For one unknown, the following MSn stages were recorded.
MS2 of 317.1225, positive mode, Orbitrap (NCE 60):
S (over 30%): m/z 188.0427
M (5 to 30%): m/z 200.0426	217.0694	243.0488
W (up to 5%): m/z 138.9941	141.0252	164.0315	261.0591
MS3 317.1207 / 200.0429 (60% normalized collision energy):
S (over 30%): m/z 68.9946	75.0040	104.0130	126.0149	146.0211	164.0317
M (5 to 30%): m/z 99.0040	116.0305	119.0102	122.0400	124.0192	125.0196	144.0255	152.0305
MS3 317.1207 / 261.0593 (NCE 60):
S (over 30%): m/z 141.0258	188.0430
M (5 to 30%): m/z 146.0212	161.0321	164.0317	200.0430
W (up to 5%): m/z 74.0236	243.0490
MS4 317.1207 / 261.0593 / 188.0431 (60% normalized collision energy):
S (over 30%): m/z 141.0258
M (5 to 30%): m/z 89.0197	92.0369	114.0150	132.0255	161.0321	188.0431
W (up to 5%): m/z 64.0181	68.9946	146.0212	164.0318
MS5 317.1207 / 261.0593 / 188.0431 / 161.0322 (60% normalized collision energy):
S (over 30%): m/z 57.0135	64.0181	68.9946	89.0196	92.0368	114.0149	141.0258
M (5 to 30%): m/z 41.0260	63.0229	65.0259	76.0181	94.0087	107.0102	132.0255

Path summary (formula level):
C13H16F3N4O2+, minus C5H11NO2 gives C8H5F3N3+
C13H16F3N4O2+, minus C4H8 gives C9H8F3N4O2+, minus C2H3NO2 gives C7H5F3N3+, minus CHN gives C6H4F3N2+
Anyone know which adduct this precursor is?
[M+H]+
Which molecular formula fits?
C13H15F3N4O2
Which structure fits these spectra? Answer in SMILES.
FC(F)(F)c1ccn2c(CNC(=O)OC(C)(C)C)nnc2c1
What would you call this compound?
tert-butyl n-{[7-(trifluoromethyl)-[1,2,4]triazolo[4,3-a]pyridin-3-yl]methyl}carbamate
